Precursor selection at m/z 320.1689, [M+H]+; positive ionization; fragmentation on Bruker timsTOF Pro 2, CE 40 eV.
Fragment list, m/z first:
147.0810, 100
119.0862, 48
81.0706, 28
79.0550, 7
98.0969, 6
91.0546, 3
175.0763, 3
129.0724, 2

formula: C18H25NO2S
smiles: CSC1CCCC(NC(=O)C2Cc3cc(C)c(C)cc3O2)C1
name: 5,6-dimethyl-N-[3-(methylsulfanyl)cyclohexyl]-2,3-dihydro-1-benzofuran-2-carboxamide
